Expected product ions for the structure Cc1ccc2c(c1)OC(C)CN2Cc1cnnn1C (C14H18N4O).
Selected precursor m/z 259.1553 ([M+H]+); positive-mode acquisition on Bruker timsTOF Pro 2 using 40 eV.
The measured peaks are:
strong (>30%): 134.0609 148.0762 176.1076
medium (5-30%): 107.0499 121.0654 160.0764 161.0842
weak (<5%): 77.0394 79.0551 91.0551 97.0641 122.0616 132.0813 146.0607 158.0970 163.0998
Collision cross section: 163.3
